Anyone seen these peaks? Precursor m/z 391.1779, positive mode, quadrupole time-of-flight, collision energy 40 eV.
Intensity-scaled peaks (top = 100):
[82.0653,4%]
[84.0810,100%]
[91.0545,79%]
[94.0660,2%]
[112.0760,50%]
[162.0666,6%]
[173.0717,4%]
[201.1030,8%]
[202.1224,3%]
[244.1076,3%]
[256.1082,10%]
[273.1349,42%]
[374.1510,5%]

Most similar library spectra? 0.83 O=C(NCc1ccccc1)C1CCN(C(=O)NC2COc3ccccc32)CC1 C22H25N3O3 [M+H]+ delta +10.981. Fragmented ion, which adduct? [M+H]+. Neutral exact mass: 390.1692. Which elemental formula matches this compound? C22H22N4O3. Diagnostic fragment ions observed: 91.0545 = benzyl/tropylium; 84.0810 = tetrahydropyridinium (piperidine type). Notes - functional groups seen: amide; benzene ring; piperidine. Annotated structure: NC(=O)c1ccc(-c2noc(C3CCCN(C(=O)Cc4ccccc4)C3)n2)cc1.
